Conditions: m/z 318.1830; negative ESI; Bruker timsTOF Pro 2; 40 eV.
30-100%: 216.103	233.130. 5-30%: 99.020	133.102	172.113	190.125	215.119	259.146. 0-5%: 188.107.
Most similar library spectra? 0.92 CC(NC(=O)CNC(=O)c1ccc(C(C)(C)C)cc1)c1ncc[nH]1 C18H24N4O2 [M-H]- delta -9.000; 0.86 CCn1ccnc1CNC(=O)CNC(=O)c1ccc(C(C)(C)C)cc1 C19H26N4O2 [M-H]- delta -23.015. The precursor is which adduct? [M-H]-. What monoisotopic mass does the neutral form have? 319.1896. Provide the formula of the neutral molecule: C17H25N3O3. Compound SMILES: CC(CC(N)=O)NC(=O)CNC(=O)c1ccc(C(C)(C)C)cc1.
